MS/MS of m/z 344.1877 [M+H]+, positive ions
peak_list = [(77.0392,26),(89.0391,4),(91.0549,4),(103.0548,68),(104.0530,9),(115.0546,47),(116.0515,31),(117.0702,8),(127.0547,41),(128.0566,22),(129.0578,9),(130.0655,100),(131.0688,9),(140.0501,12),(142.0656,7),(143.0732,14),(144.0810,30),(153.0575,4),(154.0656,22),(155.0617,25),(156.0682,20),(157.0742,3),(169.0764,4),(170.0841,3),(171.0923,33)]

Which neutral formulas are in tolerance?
C21H21N5 (+2.1 ppm), C16H27FN3O2P (-6.0 ppm), C14H30FNO5S (-7.1 ppm), C14H26N5O3P (+9.0 ppm), C13H28F2N3O3P (-9.4 ppm); 37 CHNOPSFCl formulas within 10 ppm
MolecularFormula:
C21H21N5
Exercise: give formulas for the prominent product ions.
171.0923 C11H11N2+, 155.0617 C10H7N2+, 77.0392 C6H5+
Groups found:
secondary amine; benzene ring; pyrazole
Molecular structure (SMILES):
c1ccc(-c2nn(C)cc2CNCc2cc(-c3ccccc3)[nH]n2)cc1
Which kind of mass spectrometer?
Bruker timsTOF Pro 2
Collision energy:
60 eV
CCS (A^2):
191.3
